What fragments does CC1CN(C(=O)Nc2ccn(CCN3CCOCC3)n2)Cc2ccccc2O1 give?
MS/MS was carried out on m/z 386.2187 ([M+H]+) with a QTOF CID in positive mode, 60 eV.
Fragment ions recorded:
peaks = {70.0661: (12, "C4H8N+"), 84.0817: (11, "C5H10N+"), 86.0973: (4, "C5H12N+"), 107.0500: (4, "C7H7O+"), 114.0919: (100, "C6H12NO+")}
